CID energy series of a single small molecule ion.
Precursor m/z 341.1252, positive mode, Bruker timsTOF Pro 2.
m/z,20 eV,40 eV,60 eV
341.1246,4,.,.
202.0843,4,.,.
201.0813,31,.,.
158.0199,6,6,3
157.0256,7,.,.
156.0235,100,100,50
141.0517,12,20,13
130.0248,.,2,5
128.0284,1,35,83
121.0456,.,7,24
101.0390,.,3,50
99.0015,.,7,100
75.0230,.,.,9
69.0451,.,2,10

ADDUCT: [M+H]+
FRAGMENTS: 201.0813 C7H13N4OS+, 141.0517 C8H7F2+, 101.0390 C8H5+, 99.0015 C3H3N2S+
FORMULA: C15H18F2N4OS
SMILES: Cc1nnc(SC(C)c2ccc(F)cc2F)n1CC(=O)N(C)C
